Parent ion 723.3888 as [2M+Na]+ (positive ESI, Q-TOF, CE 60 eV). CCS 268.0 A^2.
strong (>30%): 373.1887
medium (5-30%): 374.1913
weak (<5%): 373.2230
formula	C22H26N2O2
precursor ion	C44H52N4NaO4+
